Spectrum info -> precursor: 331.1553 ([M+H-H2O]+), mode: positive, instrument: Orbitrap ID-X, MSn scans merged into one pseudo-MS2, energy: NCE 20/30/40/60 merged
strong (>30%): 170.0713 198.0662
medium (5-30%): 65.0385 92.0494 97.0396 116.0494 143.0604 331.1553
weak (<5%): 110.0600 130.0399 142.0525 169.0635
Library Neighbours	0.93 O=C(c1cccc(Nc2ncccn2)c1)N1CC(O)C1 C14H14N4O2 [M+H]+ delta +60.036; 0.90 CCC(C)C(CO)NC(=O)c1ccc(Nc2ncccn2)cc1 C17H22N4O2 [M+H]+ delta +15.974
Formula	C20H20N4O2
Precursor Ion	C20H19N4O+
Fragments	198.0662 C11H8N3O+; 170.0713 C10H8N3+; 143.0604 C9H7N2+
Groups	amide, alcohol, aniline nitrogen, benzene ring, pyrimidine
Smiles	CC(NC(=O)c1ccc(Nc2ncccn2)cc1)C(O)c1ccccc1
